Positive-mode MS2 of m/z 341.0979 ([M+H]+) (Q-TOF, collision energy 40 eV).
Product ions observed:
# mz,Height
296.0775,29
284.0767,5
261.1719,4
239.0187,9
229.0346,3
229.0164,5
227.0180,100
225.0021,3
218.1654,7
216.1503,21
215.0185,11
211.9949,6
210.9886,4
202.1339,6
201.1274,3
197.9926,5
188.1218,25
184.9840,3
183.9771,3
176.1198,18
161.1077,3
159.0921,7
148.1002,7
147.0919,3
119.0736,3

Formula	C14H21BrN4O
Smiles	CCC(C(N)=O)N1CCc2c(Br)cnc(N(C)C)c2C1
